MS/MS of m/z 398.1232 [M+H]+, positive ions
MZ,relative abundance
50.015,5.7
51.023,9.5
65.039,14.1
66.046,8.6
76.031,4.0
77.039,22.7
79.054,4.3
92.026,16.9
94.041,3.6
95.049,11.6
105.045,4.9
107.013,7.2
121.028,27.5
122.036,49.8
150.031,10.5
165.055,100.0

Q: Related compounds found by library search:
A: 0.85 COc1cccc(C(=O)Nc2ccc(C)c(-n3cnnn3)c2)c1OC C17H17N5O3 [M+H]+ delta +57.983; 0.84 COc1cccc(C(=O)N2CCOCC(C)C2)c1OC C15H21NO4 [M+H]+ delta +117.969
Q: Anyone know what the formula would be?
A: C21H19NO7
Q: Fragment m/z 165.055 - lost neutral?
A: C12H11NO4
Q: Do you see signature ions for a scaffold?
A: 77.039 = phenyl
Q: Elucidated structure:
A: c1(OC)cccc(C(=O)OCc2cc(-c3ccc4c(c3)OCCO4)on2)c1OC
Q: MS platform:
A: Orbitrap ID-X, MSn scans merged into one pseudo-MS2
Q: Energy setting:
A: NCE 15/20/40/60 merged
